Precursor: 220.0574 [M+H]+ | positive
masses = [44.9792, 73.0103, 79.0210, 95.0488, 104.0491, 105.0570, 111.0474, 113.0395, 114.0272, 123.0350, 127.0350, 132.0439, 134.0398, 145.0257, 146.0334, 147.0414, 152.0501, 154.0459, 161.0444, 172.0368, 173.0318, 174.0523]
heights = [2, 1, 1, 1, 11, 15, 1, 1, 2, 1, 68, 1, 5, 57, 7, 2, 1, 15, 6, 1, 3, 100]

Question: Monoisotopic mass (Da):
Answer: 219.0507
Question: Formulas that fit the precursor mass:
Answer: C7H13N3OS2 (+0.5 ppm), C12H7F2NO (+2.5 ppm), C9H8F3NO2 (-2.7 ppm); 5 CHNOPSFCl formulas within 5 ppm
Question: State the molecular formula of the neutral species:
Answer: C9H8F3NO2
Question: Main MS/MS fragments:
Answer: 174.0523 C8H7F3N+, 161.0444 C7H6F3N+, 154.0459 C8H6F2N+, 146.0334 C7H5F3+, 145.0257 C7H4F3+, 127.0350 C7H5F2+, 105.0570 C7H7N+, 104.0491 C7H6N+
Question: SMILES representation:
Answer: O=C(O)CNc1cccc(C(F)(F)F)c1
Question: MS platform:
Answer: Orbitrap ID-X
Question: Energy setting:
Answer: NCE 60
